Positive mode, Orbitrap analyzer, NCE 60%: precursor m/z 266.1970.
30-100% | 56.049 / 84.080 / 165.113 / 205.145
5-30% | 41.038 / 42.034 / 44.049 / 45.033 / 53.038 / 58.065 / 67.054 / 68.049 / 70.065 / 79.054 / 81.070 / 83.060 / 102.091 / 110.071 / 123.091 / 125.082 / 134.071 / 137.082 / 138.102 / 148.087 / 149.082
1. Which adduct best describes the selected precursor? [M+H]+
2. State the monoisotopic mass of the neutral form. 265.1903
3. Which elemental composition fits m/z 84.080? C5H10N+
4. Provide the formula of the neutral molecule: C13H23N5O
5. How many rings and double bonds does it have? 5
6. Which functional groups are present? alcohol, tertiary amine, aniline nitrogen, piperazine
7. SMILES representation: C(CO)N1C(C)CN(c2nnc(C)c(C)n2)CC1C
